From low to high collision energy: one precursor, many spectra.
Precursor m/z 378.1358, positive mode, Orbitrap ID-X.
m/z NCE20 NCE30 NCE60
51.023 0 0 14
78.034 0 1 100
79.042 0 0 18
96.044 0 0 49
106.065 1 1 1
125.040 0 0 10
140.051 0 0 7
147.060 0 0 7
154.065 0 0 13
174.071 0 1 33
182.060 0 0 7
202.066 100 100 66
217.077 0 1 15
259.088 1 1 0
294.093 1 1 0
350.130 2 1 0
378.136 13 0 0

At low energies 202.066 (C12H9FNO+) dominates the spectrum; 78.034 (C5H4N+) does so at high energies.
ADDUCT: [M+H]+
FRAGMENTS: 217.077 C12H10FN2O+, 202.066 C12H9FNO+, 174.071 C11H9FN+, 154.065 C11H8N+, 125.040 C7H6FO+, 96.044 C5H6NO+, 78.034 C5H4N+
FORMULA: C20H16FN5O2
SMILES: O=C(Cn1nnc2ccccc21)NCc1ccc(Oc2cccnc2)c(F)c1
